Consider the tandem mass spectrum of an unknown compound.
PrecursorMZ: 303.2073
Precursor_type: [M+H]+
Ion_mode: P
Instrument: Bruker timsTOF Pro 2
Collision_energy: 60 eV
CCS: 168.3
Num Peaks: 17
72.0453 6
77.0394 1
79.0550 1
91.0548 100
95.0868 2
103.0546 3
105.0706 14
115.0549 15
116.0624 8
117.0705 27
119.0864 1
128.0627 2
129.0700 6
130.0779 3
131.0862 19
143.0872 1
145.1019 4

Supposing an [M+H]+ ion, M works out to 303.2073 - 1.0073 = 302.2000 Da.
10 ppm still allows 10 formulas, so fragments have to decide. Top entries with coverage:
C11H26N8S -0.3 ppm, 55%
C15H27FN2O3 -1.8 ppm, 4%
C18H26N2O2 +2.0 ppm, 99%
C8H24F2N8O2 +3.3 ppm, 4%
C11H23FN8O +7.1 ppm, 64%
Going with C18H26N2O2 here - most fragments fit it, +2.0 ppm off, RDBE 7.
Subformula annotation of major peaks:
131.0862 C10H11+, loss of C8H16N2O2
117.0705 C9H9+, loss of C9H18N2O2
115.0549 C9H7+, loss of C9H20N2O2
105.0706 C8H9+, loss of C10H18N2O2
91.0548 C7H7+, loss of C11H20N2O2; benzyl/tropylium
Matched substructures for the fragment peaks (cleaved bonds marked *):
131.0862 *C(*)C(CC)c1ccccc1
117.0705 *C(CC)c1ccccc1
105.0706 *CC(*)c1ccccc1
91.0548 *C(*)c1ccccc1
Structure: CCC(c1ccccc1)C1CCCN1C(=O)CCNC(C)=O (C18H26N2O2).
